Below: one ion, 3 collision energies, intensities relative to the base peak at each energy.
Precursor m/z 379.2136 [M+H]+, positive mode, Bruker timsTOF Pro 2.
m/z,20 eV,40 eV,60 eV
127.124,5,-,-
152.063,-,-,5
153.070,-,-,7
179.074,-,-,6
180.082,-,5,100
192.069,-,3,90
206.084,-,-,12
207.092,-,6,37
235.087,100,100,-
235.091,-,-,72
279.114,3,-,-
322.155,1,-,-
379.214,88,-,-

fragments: 235.087 C15H11N2O+; 207.092 C14H11N2+; 206.084 C14H10N2+; 192.069 C13H8N2+
formula: C22H26N4O2
smiles: Cc1cccc(-n2cnc3cc(C(=O)N4CCN(CCO)C(C)C4)ccc32)c1
